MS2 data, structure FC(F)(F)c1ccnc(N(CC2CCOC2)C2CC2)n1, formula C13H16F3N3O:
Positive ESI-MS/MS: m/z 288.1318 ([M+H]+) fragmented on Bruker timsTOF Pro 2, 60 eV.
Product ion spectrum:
(79.0290; 15) "C4H3N2+"
(97.0196; 9)
(102.0150; 100)
(106.0402; 20)
(109.0197; 9) "C5H2FN2+"
(129.0263; 76) "C5H3F2N2+"
(144.0372; 5) "C5H4F2N3+"
(147.0170; 56) "C5H2F3N2+"
(149.0320; 8) "C5H4F3N2+"
(156.0373; 63) "C6H4F2N3+"
(169.0451; 5)
(176.0436; 66) "C6H5F3N3+"
(188.0432; 5) "C7H5F3N3+"
(190.0588; 10) "C7H7F3N3+"
(201.0513; 5)
(202.0585; 7) "C8H7F3N3+"
